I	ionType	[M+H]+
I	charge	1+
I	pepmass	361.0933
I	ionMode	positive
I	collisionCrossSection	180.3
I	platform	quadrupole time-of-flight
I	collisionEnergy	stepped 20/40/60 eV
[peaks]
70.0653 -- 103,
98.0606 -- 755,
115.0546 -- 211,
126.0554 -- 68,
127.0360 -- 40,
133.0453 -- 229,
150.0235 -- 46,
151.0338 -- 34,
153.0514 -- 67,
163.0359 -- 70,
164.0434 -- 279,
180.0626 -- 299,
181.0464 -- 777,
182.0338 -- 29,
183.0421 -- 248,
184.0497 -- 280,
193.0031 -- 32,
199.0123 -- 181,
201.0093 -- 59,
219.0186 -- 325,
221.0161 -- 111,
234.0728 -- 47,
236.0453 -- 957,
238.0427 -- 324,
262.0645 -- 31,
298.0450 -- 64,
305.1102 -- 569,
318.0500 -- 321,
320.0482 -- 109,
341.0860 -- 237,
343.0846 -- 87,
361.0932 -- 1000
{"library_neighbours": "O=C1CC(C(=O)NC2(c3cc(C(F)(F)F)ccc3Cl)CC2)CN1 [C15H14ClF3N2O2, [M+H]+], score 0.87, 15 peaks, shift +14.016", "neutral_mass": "360.0852", "formula": "C16H16ClF3N2O2", "precursor_ion": "C16H17ClF3N2O2+", "smiles": "CN1CC(C(=O)NC2(c3cc(C(F)(F)F)ccc3Cl)CC2)CC1=O"}
